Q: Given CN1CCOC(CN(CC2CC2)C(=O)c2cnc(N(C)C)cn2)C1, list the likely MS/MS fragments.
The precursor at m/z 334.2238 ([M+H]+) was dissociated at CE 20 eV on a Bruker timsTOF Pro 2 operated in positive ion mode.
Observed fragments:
Abundant, over 30%: 280.177 [C13H22N5O2+], 334.225 [C17H28N5O2+]
Less abundant, 5 to 30%: 150.067 [C7H8N3O+]
Low abundance, up to 5%: 112.077 [C6H10NO+], 114.092 [C6H12NO+], 163.098 [C8H11N4+], 168.139 [C10H18NO+], 206.129 [C11H16N3O+], 235.157 [C12H19N4O+], 262.167 [C13H20N5O+]
